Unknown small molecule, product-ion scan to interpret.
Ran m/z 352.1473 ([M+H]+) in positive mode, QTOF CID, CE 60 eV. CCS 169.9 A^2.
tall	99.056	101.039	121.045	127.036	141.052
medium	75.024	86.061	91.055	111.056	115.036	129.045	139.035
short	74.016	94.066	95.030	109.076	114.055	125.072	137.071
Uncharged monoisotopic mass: 351.1394
Note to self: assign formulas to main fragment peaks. 141.052 C8H7F2+; 139.035 C8H5F2+; 127.036 C7H5F2+; 121.045 C8H6F+; 115.036 C6H5F2+; 111.056 C5H7N2O+; 101.039 C8H5+; 99.056 C4H7N2O+
Looking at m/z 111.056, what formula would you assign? C5H7N2O+
Which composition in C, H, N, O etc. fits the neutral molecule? C17H19F2N3O3
Determine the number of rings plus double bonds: 9
Give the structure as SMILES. Cn1cc(OC2COCC2NC(=O)CCc2cccc(F)c2F)cn1
